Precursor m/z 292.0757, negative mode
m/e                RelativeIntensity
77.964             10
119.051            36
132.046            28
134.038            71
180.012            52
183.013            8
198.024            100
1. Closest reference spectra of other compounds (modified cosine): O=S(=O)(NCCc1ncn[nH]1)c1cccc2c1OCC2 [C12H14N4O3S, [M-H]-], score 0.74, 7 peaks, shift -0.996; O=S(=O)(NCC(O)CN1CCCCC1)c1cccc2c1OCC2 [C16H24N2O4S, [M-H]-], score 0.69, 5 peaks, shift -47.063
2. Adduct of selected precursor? [M-H]-
3. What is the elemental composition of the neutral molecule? C13H15N3O3S
4. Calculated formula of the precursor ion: C13H14N3O3S-
5. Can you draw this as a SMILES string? O=S(=O)(NCCc1cn[nH]c1)c1cccc2c1OCC2
6. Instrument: Bruker timsTOF Pro 2
7. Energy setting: 40 eV
8. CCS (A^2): 181.8
